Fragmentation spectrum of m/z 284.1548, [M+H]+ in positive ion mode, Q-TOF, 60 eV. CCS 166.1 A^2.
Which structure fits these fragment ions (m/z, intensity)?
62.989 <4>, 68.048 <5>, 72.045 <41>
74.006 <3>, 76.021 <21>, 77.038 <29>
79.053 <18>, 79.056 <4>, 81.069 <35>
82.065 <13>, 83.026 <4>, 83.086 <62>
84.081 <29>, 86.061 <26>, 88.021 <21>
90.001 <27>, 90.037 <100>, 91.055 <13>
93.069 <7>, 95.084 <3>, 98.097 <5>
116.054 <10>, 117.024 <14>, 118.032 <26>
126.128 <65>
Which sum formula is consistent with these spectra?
C12H21N5OS
Which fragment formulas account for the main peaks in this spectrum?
126.128 C8H16N+; 90.037 C3H8NS+; 83.086 C6H11+; 81.069 C6H9+; 72.045 C3H6NO+
Putative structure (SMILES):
CCN(C(=O)CSc1nnnn1C)C1CCCCC1
